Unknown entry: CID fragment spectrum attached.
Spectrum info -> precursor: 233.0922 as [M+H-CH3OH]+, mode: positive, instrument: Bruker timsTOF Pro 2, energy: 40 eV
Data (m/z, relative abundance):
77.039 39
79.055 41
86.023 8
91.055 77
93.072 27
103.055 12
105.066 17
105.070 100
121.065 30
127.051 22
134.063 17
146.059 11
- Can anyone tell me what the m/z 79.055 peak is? C6H7+
- Molecular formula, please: C13H16N2O4
- Groups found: methoxy, benzene ring
- Proposed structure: COCc1nn(CCOc2ccccc2C)c(=O)o1
